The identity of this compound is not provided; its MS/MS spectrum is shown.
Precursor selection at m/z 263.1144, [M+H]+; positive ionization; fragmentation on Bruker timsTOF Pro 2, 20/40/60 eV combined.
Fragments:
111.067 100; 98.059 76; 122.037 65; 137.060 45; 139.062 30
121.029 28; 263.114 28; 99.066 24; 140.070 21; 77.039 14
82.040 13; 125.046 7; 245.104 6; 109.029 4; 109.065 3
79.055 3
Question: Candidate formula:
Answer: C12H14N4O3
Question: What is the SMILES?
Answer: O(C)c1ccccc1OCC(=O)Nc1n[nH]c(C)n1
